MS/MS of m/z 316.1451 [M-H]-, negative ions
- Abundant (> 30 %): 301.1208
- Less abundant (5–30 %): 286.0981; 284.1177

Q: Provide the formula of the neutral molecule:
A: C20H19N3O
Q: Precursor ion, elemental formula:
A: C20H18N3O-
Q: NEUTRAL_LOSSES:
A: CH3 (a methyl radical) to 301.1208; CH4O (methanol) to 284.1177
Q: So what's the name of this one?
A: Obatoclax
Q: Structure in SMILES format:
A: COc1cc(=C2C=c3ccccc3=N2)[nH]c1=Cc1[nH]c(C)cc1C
Q: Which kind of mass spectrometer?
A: Orbitrap ID-X
Q: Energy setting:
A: 30% (normalized)
